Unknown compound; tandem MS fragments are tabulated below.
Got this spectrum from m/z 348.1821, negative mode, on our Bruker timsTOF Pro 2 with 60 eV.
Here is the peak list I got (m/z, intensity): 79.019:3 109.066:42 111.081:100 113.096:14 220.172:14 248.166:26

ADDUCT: [M-H]-
FORMULA: C19H27NO5
SMILES: Cc1cc(C(=O)N2CCC(OC3CCC(C)CC3)CC2)oc1C(=O)O
